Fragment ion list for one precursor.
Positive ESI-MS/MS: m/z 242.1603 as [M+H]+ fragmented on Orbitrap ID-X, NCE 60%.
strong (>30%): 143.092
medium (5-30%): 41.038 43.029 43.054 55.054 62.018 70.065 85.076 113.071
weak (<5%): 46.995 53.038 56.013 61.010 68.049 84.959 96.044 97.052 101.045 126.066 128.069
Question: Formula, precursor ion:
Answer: C10H20N5O2+
Question: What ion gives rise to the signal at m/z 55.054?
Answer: C4H7+
Question: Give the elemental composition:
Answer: C10H19N5O2
Question: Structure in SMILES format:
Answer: C(C)(C)(C)NC(=O)n1nc(C(C)C)n(N)c1=O
Question: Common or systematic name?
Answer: Amicarbazone
